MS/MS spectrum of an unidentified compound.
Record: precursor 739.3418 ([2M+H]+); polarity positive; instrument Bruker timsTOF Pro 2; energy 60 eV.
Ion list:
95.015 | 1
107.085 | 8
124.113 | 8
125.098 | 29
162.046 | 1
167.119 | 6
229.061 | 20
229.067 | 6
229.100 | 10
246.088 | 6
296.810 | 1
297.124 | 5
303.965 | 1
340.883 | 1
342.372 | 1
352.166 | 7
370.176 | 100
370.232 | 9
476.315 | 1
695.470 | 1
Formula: C20H23N3O4
Name: 1-[4-({7,7-dimethyl-2-oxabicyclo[3.2.0]heptan-6-yl}carbamoyl)phenyl]-5-methyl-1H-pyrazole-4-carboxylic acid
Smiles: Cc1c(C(=O)O)cnn1-c1ccc(C(=O)NC2C3CCOC3C2(C)C)cc1
